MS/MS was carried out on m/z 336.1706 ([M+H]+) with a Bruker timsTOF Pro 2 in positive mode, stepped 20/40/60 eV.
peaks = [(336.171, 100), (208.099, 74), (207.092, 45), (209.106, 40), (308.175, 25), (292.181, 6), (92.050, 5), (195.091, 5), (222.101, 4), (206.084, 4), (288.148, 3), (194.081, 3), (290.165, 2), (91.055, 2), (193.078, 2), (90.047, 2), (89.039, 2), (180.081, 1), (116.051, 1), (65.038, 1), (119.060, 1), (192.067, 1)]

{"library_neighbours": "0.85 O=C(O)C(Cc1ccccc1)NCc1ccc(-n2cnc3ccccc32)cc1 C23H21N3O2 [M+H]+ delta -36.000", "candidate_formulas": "C20H21N3O2 (-0.2 ppm), C12H22F5N3O2 (+0.3 ppm), C17H25ClF3N (+1.7 ppm), C12H25N5O4S (+1.8 ppm), C15H24F3N3S (-2.9 ppm); 35 CHNOPSFCl formulas within 10 ppm", "formula": "C20H21N3O2", "fragments": "209.106 C14H13N2+, 208.099 C14H12N2+, 207.092 C14H11N2+", "smiles": "O=C(O)C1CCCCN1Cc1ccc(-n2cnc3ccccc32)cc1"}
